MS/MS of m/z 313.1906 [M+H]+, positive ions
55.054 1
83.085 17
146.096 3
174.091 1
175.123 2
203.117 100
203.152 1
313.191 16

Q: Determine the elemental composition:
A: C19H24N2O2
Q: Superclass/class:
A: Organoheterocyclic compounds / Tetrahydroisoquinolines
Q: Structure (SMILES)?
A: O=C(C1CCCCC1)N1CC(=O)N2CCc3ccccc3C2C1
Q: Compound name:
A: Praziquantel
Q: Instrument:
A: Orbitrap ID-X
Q: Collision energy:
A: NCE 20
